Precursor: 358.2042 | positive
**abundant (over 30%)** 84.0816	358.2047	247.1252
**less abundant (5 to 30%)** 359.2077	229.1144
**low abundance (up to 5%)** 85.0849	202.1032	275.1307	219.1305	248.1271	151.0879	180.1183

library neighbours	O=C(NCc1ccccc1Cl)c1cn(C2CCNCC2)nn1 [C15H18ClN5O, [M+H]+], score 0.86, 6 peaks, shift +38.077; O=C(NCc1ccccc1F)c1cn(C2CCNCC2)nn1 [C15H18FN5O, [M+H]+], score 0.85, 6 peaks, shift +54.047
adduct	[M+H]+
formula	C19H24FN5O
precursor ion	C19H25FN5O+
diagnostic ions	84.0816 = tetrahydropyridinium (piperidine type)
smiles	CC1CCN(C(=O)c2cn(C3CCCNC3)nn2)C1c1cccc(F)c1
instrument	Bruker timsTOF Pro 2
collision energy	20 eV
ccs	180.1
